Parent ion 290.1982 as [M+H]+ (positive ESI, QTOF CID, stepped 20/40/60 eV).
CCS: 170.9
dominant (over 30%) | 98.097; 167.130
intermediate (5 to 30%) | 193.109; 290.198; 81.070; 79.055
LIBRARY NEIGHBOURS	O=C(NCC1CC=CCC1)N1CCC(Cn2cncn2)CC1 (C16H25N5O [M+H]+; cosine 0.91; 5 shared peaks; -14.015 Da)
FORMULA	C15H23N5O
SMILES	O=C(NC1CC=CCC1)N1CCC(Cn2cncn2)CC1
